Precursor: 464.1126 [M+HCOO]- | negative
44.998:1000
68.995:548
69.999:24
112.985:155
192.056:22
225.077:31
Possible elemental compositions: C22H18ClN5O2 (-1.2 ppm), C14H20Cl2FN9O (-1.9 ppm), C15H14F5N7O2 (+3.5 ppm); 95 CHNOPSFCl formulas within 5 ppm
Suggest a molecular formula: C22H18ClN5O2
Which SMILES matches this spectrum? c1c(C(=O)N(C)c2ccc(Cl)cc2)ncc2ncc(-c3ccc(C(=O)NC)cc3)n12
Which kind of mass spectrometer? Orbitrap ID-X
Energy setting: NCE 60
